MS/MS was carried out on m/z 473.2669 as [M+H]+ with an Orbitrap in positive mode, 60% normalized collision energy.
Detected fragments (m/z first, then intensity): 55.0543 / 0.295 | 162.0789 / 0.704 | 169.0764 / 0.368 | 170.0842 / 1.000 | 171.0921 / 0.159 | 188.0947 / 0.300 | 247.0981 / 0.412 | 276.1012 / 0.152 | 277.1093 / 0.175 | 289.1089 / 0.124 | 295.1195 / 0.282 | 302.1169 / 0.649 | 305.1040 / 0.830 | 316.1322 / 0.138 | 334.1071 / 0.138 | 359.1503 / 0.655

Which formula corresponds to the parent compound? C27H32N6O2
Top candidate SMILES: COc1cc(C(=O)N2CC(N)CCC2C)cc2nc(-c3cc4cccnc4n3CC3CC3)n(C)c12
